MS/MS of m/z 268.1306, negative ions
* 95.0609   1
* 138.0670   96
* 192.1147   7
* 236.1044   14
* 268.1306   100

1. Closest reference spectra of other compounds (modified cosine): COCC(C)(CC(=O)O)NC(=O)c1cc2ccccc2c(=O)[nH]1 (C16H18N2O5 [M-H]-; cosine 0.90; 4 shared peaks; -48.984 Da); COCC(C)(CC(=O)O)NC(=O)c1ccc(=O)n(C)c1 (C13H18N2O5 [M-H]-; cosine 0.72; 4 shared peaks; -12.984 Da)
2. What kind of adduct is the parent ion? [M-H]-
3. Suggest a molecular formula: C12H19N3O4
4. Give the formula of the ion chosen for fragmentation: C12H18N3O4-
5. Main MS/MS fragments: 236.1044 C11H14N3O3-, 192.1147 C10H14N3O-, 138.0670 C6H8N3O-
6. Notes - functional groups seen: carboxylic acid; amide; methoxy; pyrazole
7. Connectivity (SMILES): COCC(C)(CC(=O)O)NC(=O)c1cc(C)n(C)n1
8. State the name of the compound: 3-[(1,5-dimethyl-1H-pyrazol-3-yl)formamido]-4-methoxy-3-methylbutanoic acid
9. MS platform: Bruker timsTOF Pro 2
10. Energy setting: 20 eV
11. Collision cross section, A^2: 172.2
